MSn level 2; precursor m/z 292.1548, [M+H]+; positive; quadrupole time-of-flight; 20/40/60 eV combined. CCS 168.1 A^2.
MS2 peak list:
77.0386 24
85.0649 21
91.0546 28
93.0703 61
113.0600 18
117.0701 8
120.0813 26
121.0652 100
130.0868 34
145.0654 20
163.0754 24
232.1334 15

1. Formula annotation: C16H21NO4
2. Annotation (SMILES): Cc1ccccc1C(CC(=O)O)NC(=O)C1CCOCC1
